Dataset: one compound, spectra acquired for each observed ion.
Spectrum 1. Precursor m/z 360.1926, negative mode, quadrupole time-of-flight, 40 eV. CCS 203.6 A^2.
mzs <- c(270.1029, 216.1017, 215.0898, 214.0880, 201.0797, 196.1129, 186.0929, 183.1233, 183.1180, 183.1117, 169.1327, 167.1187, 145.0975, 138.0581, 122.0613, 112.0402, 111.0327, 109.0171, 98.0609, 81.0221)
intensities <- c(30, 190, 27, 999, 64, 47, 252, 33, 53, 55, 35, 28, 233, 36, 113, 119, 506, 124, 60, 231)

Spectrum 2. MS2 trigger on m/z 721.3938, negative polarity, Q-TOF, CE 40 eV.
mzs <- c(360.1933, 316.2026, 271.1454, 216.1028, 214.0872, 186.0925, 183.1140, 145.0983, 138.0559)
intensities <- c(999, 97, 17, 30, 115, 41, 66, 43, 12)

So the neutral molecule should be 361.1999 from 360.1926 as [M-H]-; 361.2005 from 721.3938 as [2M-H]-.
What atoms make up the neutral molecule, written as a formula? C19H27N3O4. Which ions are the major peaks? from the [2M-H]- precursor, 360.1933 C19H26N3O4-; 316.2026 C18H26N3O2-; 214.0872 C13H12NO2-; 183.1140 C9H15N2O2-; 145.0983 C6H13N2O2-. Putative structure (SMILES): OC(=O)CN(CCN(C)C)C(=O)C1CC(=O)N(Cc2ccc(C)cc2)C1.
